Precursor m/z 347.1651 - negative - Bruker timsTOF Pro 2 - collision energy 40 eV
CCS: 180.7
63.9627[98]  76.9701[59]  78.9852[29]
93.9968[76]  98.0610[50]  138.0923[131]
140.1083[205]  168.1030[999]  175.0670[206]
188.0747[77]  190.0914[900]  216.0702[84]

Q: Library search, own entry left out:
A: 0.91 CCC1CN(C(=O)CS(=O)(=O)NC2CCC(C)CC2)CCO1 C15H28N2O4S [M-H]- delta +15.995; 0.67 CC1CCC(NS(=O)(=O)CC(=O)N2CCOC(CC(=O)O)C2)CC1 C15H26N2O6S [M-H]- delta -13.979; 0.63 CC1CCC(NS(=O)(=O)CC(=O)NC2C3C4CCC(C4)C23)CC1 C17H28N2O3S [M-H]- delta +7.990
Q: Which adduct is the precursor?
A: [M-H]-
Q: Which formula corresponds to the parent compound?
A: C15H28N2O5S
Q: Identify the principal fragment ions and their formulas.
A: 190.0914 C8H16NO2S-; 175.0670 C7H13NO2S-; 140.1083 C8H14NO-
Q: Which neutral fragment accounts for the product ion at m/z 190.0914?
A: C7H11NO3
Q: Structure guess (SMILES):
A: COC1CC(CO)N(C(=O)CS(=O)(=O)NC2CCC(C)CC2)C1
Q: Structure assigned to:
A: 2-[(2S,4R)-2-(hydroxymethyl)-4-methoxypyrrolidin-1-yl]-N-(4-methylcyclohexyl)-2-oxoethane-1-sulfonamide
